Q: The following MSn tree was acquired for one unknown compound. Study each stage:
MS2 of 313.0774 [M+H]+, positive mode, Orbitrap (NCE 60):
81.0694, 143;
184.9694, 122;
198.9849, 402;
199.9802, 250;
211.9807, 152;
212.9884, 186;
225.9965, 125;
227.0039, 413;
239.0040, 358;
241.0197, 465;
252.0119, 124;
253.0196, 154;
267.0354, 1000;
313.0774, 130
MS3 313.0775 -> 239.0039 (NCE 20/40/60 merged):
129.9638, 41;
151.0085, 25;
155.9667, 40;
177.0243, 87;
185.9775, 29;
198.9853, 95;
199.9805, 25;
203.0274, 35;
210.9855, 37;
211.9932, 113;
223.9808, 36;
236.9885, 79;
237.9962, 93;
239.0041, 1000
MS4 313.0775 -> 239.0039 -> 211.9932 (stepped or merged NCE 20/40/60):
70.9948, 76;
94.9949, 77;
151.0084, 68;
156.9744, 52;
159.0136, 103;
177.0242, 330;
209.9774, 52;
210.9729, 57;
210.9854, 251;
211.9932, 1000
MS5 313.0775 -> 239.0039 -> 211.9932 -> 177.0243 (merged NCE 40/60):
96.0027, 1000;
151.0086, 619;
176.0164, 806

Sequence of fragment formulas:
C14H18ClN2O2S+ -(C4H10O)-> C10H8ClN2OS+ -(CHN)-> C9H7ClNOS+ -(Cl)-> C9H7NOS+
MolecularFormula: C14H17ClN2O2S
What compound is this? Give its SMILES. COc1ccc(Cl)c2sc(N3CCCC(CO)C3)nc12
